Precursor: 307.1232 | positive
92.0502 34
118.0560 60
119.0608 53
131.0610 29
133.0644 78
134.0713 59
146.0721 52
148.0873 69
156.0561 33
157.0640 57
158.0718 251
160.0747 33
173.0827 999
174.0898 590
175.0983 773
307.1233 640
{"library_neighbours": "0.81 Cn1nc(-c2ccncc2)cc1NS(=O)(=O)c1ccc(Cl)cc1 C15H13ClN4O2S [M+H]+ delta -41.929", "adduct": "[M+H]+", "formula": "C14H18N4O2S", "fragments": "175.0983 C9H11N4+, 173.0827 C9H9N4+, 158.0718 C9H8N3+, 146.0721 C8H8N3+, 92.0502 C6H6N+", "smiles": "Cn1cnnc1-c1ccccc1NS(=O)(=O)CC1CCC1", "instrument": "Bruker timsTOF Pro 2", "collision_energy": "20/40/60 eV combined", "ccs": "169.7"}
